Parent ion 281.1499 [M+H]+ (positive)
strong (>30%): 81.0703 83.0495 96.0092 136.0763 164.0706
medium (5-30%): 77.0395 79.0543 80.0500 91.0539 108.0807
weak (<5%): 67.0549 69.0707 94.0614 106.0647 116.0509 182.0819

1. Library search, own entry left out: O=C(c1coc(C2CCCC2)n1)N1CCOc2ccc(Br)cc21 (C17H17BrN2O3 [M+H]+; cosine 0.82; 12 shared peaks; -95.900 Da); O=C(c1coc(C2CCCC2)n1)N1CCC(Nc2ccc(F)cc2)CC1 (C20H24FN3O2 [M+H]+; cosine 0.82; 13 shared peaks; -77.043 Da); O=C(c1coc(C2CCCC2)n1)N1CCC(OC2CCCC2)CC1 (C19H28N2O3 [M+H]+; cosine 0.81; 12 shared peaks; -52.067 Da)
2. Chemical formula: C14H20N2O4
3. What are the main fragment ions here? 136.0763 C8H10NO+; 116.0509 C8H6N+; 108.0807 C7H10N+; 106.0647 C7H8N+; 96.0092 C4H2NO2+; 83.0495 C5H7O+; 80.0500 C5H6N+; 69.0707 C5H9+
4. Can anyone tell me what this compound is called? 2-cyclopentyl-N-[(3-hydroxyoxolan-3-yl)methyl]-1,3-oxazole-4-carboxamide
5. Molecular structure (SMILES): O=C(NCC1(O)CCOC1)c1coc(C2CCCC2)n1
6. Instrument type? Bruker timsTOF Pro 2
7. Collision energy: 60 eV
8. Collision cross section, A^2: 169.8
